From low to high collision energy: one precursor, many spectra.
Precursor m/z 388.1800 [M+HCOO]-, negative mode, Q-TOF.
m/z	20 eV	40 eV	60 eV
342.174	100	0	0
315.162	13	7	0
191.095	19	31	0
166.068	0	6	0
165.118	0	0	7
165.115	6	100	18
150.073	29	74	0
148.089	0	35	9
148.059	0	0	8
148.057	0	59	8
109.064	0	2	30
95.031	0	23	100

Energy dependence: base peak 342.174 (C18H21FN5O-) at low CE -> 95.031 (C6H4F-) at high CE.
fragments: 342.174 C18H21FN5O-; 315.162 C17H20FN4O-; 165.115 C8H13N4-; 150.073 C9H9FN-; 148.057 C9H7FN-; 95.031 C6H4F-
formula: C18H22FN5O
name: 1-{2-ethyl-5H,6H,7H,8H-[1,2,4]triazolo[1,5-a]pyridin-6-yl}-3-[(1R,2S)-2-(3-fluorophenyl)cyclopropyl]urea
smiles: CCc1nc2n(n1)CC(NC(=O)NC1CC1c1cccc(F)c1)CC2
